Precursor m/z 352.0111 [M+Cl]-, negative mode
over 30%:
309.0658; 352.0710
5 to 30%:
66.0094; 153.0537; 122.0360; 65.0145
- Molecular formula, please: C16H16BrNO
- Composition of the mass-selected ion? C16H16BrClNO-
- Which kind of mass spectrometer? Orbitrap ID-X, MSn scans merged into one pseudo-MS2
- Collision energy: merged NCE 20/40/45/60
